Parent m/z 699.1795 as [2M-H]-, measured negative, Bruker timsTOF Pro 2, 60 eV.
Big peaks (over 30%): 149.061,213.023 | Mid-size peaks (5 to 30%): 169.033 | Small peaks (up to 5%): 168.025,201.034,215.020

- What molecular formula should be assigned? C16H18N2O5S
- Which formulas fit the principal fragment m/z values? 213.023 C9H9O4S-, 169.033 C8H9O2S-, 149.061 C9H9O2-
- Predicted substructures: carboxylic acid, sulfonamide, benzene ring
- What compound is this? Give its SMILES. Cc1cc(C)c(S(=O)(=O)Nc2c(C)noc2C2CC2)cc1C(=O)O
